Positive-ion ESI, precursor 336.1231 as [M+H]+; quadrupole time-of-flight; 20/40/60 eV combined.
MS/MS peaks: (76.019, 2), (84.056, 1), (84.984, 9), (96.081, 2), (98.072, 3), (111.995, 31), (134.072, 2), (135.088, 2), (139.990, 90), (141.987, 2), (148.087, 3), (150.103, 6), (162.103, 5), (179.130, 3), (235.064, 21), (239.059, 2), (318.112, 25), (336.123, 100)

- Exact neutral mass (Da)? 335.1149
- Precursor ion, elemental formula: C15H19ClN5O2+
- Major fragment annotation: 318.112 C15H17ClN5O+; 235.064 C12H12ClN2O+; 150.103 C8H12N3+; 139.990 C6H3ClNO+; 111.995 C5H3ClN+
- The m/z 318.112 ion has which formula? C15H17ClN5O+
- List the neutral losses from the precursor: H2O (water) to 318.112
- What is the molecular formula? C15H18ClN5O2
- Total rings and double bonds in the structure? 9
- Detected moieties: amide; alcohol; pyridine; piperidine; aryl chloride
- What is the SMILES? Cn1cnnc1CC1(O)CCCN(C(=O)c2ccncc2Cl)C1
